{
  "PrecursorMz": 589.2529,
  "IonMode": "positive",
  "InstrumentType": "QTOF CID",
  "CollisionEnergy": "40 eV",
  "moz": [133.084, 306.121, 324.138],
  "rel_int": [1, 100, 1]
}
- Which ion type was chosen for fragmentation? [2M+Na]+
- State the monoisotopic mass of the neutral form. 283.1321
- Which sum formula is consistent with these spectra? C16H17N3O2
